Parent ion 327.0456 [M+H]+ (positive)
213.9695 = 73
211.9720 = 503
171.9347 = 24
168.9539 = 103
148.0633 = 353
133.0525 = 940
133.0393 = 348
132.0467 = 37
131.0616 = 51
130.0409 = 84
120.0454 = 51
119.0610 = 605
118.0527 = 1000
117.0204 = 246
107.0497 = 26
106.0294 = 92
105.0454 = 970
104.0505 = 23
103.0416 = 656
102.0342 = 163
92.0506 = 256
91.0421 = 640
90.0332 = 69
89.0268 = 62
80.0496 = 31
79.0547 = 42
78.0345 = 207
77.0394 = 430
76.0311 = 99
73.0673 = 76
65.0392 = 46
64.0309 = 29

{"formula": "C12H15BrN4O2", "fragments": "79.0547 C6H7+; 77.0394 C6H5+; 76.0311 C6H4+", "groups": "alcohol; methoxy; benzene ring; aryl bromide", "smiles": "CCC(O)Cn1nnc(-c2cc(OC)ccc2Br)n1", "instrument": "Bruker timsTOF Pro 2", "collision_energy": "60 eV", "ccs": "164.1"}
